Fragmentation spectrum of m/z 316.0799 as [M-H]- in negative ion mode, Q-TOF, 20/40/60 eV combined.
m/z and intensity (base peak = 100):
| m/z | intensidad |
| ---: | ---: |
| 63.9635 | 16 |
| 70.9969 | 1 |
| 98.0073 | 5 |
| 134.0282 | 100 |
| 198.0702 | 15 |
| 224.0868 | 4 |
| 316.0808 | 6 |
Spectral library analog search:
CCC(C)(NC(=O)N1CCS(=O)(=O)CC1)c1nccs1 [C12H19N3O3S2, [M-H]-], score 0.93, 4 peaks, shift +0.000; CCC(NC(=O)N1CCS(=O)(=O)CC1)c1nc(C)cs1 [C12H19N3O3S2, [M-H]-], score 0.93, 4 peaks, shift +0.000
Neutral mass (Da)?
317.0868
Best-fit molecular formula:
C12H19N3O3S2
Formula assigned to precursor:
C12H18N3O3S2-
Name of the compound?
N-[2-(4-methyl-1,3-thiazol-2-yl)propan-2-yl]-1,1-dioxo-1lambda6-thiomorpholine-4-carboxamide
What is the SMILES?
Cc1csc(C(C)(C)NC(=O)N2CCS(=O)(=O)CC2)n1
